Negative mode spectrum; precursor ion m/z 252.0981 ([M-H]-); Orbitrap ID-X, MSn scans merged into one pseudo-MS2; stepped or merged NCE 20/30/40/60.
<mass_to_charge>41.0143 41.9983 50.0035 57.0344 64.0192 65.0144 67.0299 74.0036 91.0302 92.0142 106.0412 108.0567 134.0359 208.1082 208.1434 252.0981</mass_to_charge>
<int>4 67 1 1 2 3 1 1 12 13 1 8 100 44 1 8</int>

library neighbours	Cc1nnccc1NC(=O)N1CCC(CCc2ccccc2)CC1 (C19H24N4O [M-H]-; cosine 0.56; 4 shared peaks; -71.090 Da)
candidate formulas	C12H16FN3S (+1.9 ppm), C9H17F2N3OS (-2.6 ppm), C11H18ClF2NO (+3.5 ppm), C11H15N3O4 (-3.5 ppm); 6 CHNOPSFCl formulas within 5 ppm
formula	C11H15N3O4
fragments	208.1082 C10H14N3O2-; 134.0359 C6H4N3O-; 108.0567 C5H6N3-; 91.0302 C5H3N2-; 41.9983 CNO-
diagnostic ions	41.9983 = cyanate
smiles	Cc1nc(NC(=O)OC(C)(C)C)ncc1C(=O)O
